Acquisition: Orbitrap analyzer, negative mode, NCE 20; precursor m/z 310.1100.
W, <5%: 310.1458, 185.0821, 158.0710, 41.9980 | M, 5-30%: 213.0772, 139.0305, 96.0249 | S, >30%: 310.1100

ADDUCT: [M-H]-
NEUTRAL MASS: 311.1182
CANDIDATE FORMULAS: C19H13N5 (+0.6 ppm), C8H18FN7O3S (-1.0 ppm), C11H14F5N5 (+1.1 ppm), C9H22N5O3PS (-2.6 ppm), C16H14FN5O (-3.1 ppm); 18 CHNOPSFCl formulas within 5 ppm
FORMULA: C16H14FN5O
SMILES: Cn1cc(-c2ncccc2CNC(=O)c2cncc(F)c2)cn1
